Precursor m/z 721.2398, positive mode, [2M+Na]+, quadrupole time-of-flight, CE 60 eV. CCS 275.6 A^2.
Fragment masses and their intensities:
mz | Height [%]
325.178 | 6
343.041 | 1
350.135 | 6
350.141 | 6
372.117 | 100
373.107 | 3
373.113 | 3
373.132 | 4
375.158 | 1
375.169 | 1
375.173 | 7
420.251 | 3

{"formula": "C20H19N3OS"}
